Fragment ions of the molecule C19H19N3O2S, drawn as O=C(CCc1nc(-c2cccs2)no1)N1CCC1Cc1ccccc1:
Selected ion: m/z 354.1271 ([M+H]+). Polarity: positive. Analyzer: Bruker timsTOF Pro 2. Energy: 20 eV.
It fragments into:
No.,mz,INTENSITY,Annotation
1,91.055,10,C7H7+
2,100.040,20,
3,124.076,4,C7H10NO+
4,131.086,100,C10H11+
5,179.028,15,C8H7N2OS+
6,207.023,26,
7,230.118,85,
8,354.128,19,C19H20N3O2S+
CCS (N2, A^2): 184.5
